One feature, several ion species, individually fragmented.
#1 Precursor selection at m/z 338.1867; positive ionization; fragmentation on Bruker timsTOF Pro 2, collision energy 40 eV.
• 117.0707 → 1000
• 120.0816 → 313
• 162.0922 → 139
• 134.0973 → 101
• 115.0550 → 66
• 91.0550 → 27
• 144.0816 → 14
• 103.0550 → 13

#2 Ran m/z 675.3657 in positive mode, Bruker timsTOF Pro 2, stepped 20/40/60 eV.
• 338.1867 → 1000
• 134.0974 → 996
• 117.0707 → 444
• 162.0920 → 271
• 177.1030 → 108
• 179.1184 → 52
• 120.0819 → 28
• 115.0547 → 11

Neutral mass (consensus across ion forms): 337.1794 from 338.1867 as [M+H]+; 337.1792 from 675.3657 as [2M+H]+
formula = C20H23N3O2
fragments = from the [2M+H]+ precursor, 338.1867 C20H24N3O2+, 177.1030 C10H13N2O+, 162.0920 C10H12NO+, 134.0974 C9H12N+, 117.0707 C9H9+
smiles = CC(=O)Nc1cccc(C(C)NC(=O)NC2Cc3ccccc3C2)c1
